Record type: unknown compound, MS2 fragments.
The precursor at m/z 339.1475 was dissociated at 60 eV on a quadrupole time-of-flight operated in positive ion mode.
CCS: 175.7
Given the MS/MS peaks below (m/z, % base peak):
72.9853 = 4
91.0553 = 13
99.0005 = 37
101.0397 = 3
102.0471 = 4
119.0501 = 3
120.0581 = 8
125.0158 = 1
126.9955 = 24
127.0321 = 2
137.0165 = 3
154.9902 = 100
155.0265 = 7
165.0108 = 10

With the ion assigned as [M+H]+, the free molecule has mass 339.1475 - 1.0073 = 338.1402.
54 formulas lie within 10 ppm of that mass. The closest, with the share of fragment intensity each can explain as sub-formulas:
C9H23N8O2PS 0.0 ppm, 94%
C17H23ClN2O3 +1.5 ppm, 100%
C16H23N2O4P +2.0 ppm, 98%
Most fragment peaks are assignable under C17H23ClN2O3, so it is kept (+1.5 ppm, RDBE 7).
Fragment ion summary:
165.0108 C9H6ClO+, loss of C8H18N2O2
155.0265 C8H8ClO+, loss of C9H16N2O2
154.9902 C7H4ClO2+, loss of C10H20N2O
137.0165 C8H6Cl+, loss of C9H18N2O3
126.9955 C6H4ClO+, loss of C11H20N2O2
119.0501 C8H7O+, loss of C9H17ClN2O2
102.0471 C8H6+, loss of C9H18ClN2O3
99.0005 C5H4Cl+, loss of C12H20N2O3
91.0553 C7H7+, loss of C10H17ClN2O3
Here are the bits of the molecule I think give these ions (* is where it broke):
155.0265 *c1ccc(Cl)cc1OCC
154.9902 *Oc1cc(Cl)ccc1C(*)=O
126.9955 *Oc1cc(Cl)ccc1*
119.0501 *c1ccc(*)c(OCC)c1
The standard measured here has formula C17H23ClN2O3 and structure CCOc1cc(Cl)ccc1C(=O)N1CCC(N2CCOCC2)C1.
